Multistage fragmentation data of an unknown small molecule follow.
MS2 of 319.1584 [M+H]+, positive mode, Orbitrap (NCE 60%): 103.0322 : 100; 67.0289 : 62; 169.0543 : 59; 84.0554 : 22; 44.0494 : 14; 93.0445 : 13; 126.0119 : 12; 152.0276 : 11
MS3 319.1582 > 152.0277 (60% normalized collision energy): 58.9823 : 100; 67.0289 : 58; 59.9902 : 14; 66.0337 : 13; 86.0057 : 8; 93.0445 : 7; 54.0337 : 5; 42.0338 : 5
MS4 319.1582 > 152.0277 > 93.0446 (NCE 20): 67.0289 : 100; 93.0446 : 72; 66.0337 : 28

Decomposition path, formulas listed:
C16H23N4OS+ -(C10H17NO)-> C6H6N3S+ -(CHNS)-> C5H5N2+
FORMULA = C16H22N4OS
SMILES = Cc1ccc(C(C)C)c(OCCSc2nc(N)cc(N)n2)c1
